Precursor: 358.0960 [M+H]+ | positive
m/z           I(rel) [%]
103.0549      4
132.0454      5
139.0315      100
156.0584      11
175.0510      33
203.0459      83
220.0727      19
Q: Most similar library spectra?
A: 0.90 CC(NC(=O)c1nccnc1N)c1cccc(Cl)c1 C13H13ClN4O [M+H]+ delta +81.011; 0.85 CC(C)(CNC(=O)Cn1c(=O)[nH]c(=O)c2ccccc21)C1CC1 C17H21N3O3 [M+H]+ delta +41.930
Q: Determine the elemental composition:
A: C18H16ClN3O3
Q: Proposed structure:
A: CC(NC(=O)Cn1c(=O)[nH]c(=O)c2ccccc21)c1ccccc1Cl
Q: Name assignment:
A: N-[(1R)-1-(2-chlorophenyl)ethyl]-2-(2,4-dioxo-1,2,3,4-tetrahydroquinazolin-1-yl)acetamide
Q: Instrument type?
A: Bruker timsTOF Pro 2
Q: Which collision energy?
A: 20 eV
Q: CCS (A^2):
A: 180.9
